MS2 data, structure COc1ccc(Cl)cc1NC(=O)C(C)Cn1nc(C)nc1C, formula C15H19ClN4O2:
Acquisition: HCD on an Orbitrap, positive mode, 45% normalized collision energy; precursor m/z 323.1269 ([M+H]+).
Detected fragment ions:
69.033 329
98.071 999
121.052 65
141.010 77
156.021 297
168.021 203
168.992 271
184.016 513
196.052 197
198.068 57
208.052 96
226.063 883
